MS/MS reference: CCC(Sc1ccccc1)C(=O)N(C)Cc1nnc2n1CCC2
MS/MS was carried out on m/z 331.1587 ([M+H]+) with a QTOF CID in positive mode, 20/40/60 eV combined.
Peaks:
strong (>30%):
110.072, 153.114
medium (5-30%):
109.011, 123.027, 123.079, 150.103, 151.099, 331.159
